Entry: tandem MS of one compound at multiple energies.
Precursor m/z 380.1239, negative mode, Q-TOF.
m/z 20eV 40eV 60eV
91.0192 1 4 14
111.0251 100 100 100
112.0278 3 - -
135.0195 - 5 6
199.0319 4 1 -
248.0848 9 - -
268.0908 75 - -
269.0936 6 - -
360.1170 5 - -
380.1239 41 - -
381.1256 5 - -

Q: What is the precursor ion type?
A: [M-H]-
Q: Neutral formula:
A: C18H18F3N3O3
Q: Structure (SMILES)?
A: O=C(Nc1cccnc1OCC(F)F)N1CCC(Oc2cccc(F)c2)C1
Q: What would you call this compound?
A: N-[2-(2,2-difluoroethoxy)pyridin-3-yl]-3-(3-fluorophenoxy)pyrrolidine-1-carboxamide
